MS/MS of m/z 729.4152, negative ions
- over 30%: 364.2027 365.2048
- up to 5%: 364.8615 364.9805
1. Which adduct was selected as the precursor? [2M-H]-
2. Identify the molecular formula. C22H27N3O2
3. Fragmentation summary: 364.2027 C22H26N3O2-
4. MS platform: Bruker timsTOF Pro 2
5. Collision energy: 20 eV
6. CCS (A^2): 270.3
